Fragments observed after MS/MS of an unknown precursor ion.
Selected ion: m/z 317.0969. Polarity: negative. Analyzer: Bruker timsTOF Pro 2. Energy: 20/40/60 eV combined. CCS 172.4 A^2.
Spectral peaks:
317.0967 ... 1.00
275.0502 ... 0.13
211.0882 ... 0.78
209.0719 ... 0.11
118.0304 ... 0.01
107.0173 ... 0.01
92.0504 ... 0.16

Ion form [M-H]-; neutral M computed as 317.0969 + 1.0073 = 318.1042.
Of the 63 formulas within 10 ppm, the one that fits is C16H18N2O3S (+1.1 ppm, RDBE 9).
Reading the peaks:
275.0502 C13H11N2O3S-, loss of propene (C3H6)
211.0882 C13H11N2O-, loss of C3H6O2S
209.0719 C13H9N2O-, loss of C3H8O2S
92.0504 C6H6N-, loss of C10H11NO3S
We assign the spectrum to 6-methyl-N-[2-(propane-2-sulfonyl)phenyl]pyridine-3-carboxamide, formula C16H18N2O3S, SMILES Cc1ccc(C(=O)Nc2ccccc2S(=O)(=O)C(C)C)cn1.
